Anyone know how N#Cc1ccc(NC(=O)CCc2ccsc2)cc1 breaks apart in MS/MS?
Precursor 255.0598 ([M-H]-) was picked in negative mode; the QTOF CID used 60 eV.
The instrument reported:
dominant (> 30 %): [117.046]
intermediate (5–30 %): [90.035 96.005 115.030 156.033 157.041]
